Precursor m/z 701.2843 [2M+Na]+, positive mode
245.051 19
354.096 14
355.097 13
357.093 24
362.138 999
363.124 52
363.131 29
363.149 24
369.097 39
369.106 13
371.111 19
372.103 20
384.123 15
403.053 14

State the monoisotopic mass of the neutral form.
339.1471
Which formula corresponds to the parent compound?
C20H21NO4
MS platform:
Bruker timsTOF Pro 2
Collision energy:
40 eV
CCS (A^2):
249.3
